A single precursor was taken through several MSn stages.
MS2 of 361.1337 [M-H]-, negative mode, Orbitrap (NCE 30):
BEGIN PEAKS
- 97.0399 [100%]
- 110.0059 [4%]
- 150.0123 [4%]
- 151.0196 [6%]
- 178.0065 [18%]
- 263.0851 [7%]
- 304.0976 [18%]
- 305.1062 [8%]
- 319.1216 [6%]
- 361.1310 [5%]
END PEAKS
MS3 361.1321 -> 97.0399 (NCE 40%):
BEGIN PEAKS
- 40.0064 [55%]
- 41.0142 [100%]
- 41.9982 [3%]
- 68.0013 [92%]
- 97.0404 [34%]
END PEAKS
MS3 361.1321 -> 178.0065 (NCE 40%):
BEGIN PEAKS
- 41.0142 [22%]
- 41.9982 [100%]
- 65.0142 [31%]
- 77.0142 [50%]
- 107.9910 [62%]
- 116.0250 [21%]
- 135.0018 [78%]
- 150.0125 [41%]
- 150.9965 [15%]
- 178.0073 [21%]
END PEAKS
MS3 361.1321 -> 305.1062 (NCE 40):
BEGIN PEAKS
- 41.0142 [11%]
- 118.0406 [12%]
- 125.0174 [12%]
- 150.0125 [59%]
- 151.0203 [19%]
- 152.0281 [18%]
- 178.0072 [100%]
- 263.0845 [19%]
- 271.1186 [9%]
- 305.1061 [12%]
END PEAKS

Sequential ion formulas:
C17H21N4O3S- -(C13H16N2O2S)-> C4H5N2O-
C17H21N4O3S- -(C3H4O)-> C14H17N4O2S-
Formula: C17H22N4O3S. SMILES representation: c1(C)sc(-c2nnc(CC)o2)cc1NC(=O)C1CCN(C(C)=O)CC1. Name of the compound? 1-ACETYL-N-[5-(5-ETHYL-1,3,4-OXADIAZOL-2-YL)-2-METHYLTHIOPHEN-3-YL]PIPERIDINE-4-CARBOXAMIDE.
